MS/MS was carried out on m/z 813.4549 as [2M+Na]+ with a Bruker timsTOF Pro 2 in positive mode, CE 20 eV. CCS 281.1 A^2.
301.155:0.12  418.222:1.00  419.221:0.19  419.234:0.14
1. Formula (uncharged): C22H29N5O2
